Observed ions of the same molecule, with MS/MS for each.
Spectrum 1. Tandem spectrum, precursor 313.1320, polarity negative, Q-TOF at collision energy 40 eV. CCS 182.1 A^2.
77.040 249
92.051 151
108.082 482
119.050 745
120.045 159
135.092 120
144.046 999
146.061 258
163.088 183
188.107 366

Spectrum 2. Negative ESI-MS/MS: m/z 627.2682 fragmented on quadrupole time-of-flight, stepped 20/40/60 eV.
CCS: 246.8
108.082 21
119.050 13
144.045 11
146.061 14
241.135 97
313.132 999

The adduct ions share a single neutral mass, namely 314.1393 from 313.1320 as [M-H]-; 314.1377 from 627.2682 as [2M-H]-.
Formula	C16H18N4O3
Fragments	from the [M-H]- precursor, 188.107 C12H14NO-, 146.061 C9H8NO-, 144.046 C9H6NO-, 108.082 C7H10N-, 77.040 C6H5-
Smiles	O=C(O)c1ccc(C(=O)N2CCCC(Cn3ccnn3)C2)cc1
Name	4-{3-[(1H-1,2,3-triazol-1-yl)methyl]piperidine-1-carbonyl}benzoic acid
